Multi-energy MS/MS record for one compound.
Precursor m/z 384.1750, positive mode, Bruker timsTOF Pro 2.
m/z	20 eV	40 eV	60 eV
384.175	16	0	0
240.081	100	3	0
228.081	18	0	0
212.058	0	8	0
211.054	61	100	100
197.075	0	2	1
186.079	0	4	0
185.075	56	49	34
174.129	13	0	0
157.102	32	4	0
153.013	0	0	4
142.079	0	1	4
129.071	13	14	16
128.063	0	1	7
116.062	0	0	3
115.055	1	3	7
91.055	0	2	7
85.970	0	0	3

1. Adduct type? [M+H]+
2. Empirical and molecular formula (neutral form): C21H25N3O2S
3. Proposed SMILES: O=C(Nc1ncc(C2CCOCC2)s1)N1CC2(CCC2)C1c1ccccc1
4. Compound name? N-[5-(oxan-4-yl)-1,3-thiazol-2-yl]-1-phenyl-2-azaspiro[3.3]heptane-2-carboxamide
